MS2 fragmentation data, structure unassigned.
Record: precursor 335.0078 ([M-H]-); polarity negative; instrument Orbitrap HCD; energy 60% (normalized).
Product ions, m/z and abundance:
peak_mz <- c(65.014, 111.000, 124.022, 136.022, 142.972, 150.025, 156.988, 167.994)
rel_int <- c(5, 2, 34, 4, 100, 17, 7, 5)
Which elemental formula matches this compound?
C15H13ClN2OS2
Candidate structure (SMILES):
Cc1sc(NC(=O)CSc2ccc(Cl)cc2)c(C#N)c1C
